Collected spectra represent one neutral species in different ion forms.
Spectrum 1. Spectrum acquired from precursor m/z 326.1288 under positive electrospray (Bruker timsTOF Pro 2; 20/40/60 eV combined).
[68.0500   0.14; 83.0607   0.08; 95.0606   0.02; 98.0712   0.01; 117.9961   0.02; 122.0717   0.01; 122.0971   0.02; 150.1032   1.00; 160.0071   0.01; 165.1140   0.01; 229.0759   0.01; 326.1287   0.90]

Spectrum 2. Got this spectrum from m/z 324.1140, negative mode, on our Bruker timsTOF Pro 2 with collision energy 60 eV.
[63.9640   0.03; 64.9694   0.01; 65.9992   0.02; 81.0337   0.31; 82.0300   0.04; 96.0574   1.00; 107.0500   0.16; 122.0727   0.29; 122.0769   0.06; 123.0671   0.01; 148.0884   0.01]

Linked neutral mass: 325.1215 from 326.1288 as [M+H]+, 325.1213 from 324.1140 as [M-H]-
- Chemical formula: C13H19N5O3S
- Fragment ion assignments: from the [M+H]+ precursor, 150.1032 C8H12N3+; 68.0500 C4H6N+
- Elucidated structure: CCc1nc2n(n1)CCCC2NS(=O)(=O)c1c(C)noc1C
- Which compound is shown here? N-{2-ethyl-5H,6H,7H,8H-[1,2,4]triazolo[1,5-a]pyridin-8-yl}-3,5-dimethyl-1,2-oxazole-4-sulfonamide
